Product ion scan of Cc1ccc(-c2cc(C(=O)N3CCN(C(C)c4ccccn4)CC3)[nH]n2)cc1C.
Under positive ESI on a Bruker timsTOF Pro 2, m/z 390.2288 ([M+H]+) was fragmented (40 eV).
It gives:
|peak_mz|Relative|
|---|---|
|199.0871|999|
|242.1295|562|
|106.0658|500|
|268.1452|184|
|311.1876|180|
|198.1034|145|
|285.1716|109|
|87.0925|71|
|113.1079|54|
|80.0502|48|
|304.1455|48|
|78.0345|41|
|217.0978|39|
|192.1501|36|
|267.1608|31|
|289.1219|23|
CCS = 209.8
